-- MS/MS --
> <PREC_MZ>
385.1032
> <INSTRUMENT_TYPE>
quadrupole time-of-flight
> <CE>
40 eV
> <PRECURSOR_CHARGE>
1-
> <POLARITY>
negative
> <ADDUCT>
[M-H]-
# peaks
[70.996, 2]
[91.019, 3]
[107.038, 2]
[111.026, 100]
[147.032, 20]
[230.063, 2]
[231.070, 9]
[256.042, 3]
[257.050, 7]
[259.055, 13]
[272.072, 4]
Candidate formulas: C13H25ClFN4O2PS (-0.9 ppm), C20H19FN2O3S (+1.1 ppm), C14H20FN6O2PS (+3.8 ppm), C11H16FN10O3P (-6.1 ppm); 155 CHNOPSFCl formulas within 10 ppm. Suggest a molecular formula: C20H19FN2O3S. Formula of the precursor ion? C20H18FN2O3S-. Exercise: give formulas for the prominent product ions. 259.055 C13H11N2O2S-; 147.032 C8H5NO2-; 111.026 C6H4FO-. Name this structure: N-{5-[(3-fluorophenoxy)methyl]-2-methoxyphenyl}-2-(2-methyl-1,3-thiazol-4-yl)acetamide. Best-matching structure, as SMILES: COc1ccc(COc2cccc(F)c2)cc1NC(=O)Cc1csc(C)n1.
